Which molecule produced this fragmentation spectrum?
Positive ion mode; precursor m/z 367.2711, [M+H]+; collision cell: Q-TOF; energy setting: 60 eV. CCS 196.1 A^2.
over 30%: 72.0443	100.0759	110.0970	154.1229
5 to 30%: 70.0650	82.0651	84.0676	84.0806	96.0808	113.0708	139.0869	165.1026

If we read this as [M+H]+, the neutral should be 367.2711 - 1.0073 = 366.2638 Da.
Elemental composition C19H34N4O3 (+2.0 ppm, RDBE 5), picked from 20 formulas within 10 ppm.
Here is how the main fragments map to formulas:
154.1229 C9H16NO+, loss of C10H19N3O2
110.0970 C7H12N+, loss of C12H23N3O3
100.0759 C5H10NO+, loss of C14H25N3O2
72.0443 C3H6NO+, loss of C16H29N3O2
70.0650 C4H8N+, loss of C15H27N3O3
Formula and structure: C19H34N4O3; N(CC)(CC)C(=O)N1CCN(C2CCCN(C3CCOCC3)C2=O)CC1
